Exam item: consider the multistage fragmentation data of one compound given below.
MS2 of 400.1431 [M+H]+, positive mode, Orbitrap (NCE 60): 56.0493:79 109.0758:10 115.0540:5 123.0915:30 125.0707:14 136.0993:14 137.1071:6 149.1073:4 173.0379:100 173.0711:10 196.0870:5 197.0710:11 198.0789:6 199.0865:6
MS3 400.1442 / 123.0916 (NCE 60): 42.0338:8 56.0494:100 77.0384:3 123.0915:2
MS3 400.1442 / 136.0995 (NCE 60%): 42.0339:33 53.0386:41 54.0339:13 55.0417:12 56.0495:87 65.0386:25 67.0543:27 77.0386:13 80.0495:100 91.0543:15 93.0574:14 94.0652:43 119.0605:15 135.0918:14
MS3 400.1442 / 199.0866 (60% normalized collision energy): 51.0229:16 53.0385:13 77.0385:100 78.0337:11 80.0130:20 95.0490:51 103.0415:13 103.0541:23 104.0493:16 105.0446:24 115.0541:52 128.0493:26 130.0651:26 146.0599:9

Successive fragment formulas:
C19H22N5O3S+, minus C7H11N3O2S gives C12H11N2O+
1. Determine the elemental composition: C19H21N5O3S
2. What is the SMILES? c1(-c2ccccc2)ccc(=O)n(C2CN(S(=O)(=O)c3c(C)nn(C)c3C)C2)n1
